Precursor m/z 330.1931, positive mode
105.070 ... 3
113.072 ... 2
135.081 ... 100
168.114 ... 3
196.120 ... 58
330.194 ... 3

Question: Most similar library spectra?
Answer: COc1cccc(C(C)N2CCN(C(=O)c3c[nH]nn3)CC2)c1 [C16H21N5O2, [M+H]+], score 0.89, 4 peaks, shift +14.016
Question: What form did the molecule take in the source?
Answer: [M+H]+
Question: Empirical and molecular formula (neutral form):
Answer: C17H23N5O2
Question: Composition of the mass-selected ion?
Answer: C17H24N5O2+
Question: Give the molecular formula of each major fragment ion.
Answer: 196.120 C8H14N5O+, 135.081 C9H11O+
Question: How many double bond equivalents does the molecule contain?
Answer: 9
Question: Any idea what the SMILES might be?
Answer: COc1cccc(C(C)N2CCN(C(=O)c3cnnn3C)CC2)c1
Question: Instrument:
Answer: Bruker timsTOF Pro 2
Question: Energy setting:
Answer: 20 eV
Question: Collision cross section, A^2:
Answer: 187.6
